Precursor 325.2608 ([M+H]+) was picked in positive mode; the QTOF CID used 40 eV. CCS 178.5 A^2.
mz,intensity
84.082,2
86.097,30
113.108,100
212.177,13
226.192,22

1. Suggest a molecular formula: C17H32N4O2
2. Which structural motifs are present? amide, primary amine, tertiary amine, piperazine, pyrrolidine
3. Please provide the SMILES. CC(C(=O)N1CCCC1)N1CCN(C(=O)C(N)C(C)(C)C)CC1
